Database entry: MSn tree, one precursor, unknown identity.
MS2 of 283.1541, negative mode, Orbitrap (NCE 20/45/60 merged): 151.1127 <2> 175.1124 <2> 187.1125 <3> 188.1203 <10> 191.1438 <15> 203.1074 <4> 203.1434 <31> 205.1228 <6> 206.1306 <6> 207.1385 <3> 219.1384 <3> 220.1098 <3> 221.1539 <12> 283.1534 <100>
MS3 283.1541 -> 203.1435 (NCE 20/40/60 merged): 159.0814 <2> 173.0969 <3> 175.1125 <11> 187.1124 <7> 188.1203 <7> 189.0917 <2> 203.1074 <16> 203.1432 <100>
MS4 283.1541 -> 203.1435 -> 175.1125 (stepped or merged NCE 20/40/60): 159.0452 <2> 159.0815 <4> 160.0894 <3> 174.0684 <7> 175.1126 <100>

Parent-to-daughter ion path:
C15H23O5- -(CH4O4)-> C14H19O- -(C2H4)-> C12H15O-
Which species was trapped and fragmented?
[M-H]-
State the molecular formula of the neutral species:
C15H24O5
What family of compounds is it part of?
Hydroxy acids and derivatives / Alpha hydroxy acids and derivatives
Please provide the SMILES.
OC(=O)C1(O)C(CO)=CC(O)C2C(C)(C)CCCC21C
